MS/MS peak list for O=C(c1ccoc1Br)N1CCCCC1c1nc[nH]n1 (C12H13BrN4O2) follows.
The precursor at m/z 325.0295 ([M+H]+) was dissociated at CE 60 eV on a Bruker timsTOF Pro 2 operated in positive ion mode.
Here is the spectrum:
66.011: I = 3 | 84.081: I = 2 | 92.998: I = 3 | 104.934: I = 7 | 106.913: I = 19 | 108.056: I = 2 | 116.934: I = 51 | 130.913: I = 59 | 144.929: I = 8 | 172.924: I = 100
Collision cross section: 160.4
